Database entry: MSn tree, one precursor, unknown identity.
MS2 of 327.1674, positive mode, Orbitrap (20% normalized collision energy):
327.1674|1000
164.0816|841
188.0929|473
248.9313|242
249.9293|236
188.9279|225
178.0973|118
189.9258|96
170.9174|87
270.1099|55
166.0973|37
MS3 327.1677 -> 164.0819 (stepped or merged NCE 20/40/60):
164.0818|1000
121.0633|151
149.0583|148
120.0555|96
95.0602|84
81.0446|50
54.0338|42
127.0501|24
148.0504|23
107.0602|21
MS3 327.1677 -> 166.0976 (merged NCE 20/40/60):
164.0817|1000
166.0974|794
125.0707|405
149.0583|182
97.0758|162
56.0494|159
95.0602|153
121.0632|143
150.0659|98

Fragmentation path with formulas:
C15H19N8O+ -(C7H9N5)-> C8H10N3O+
C15H19N8O+ -(C7H7N5)-> C8H12N3O+
adduct	[M+H]+
formula	C15H18N8O
smiles	Cc1nnc2ccc(N3CC(N(C)c4nccn(C)c4=O)C3)nn12
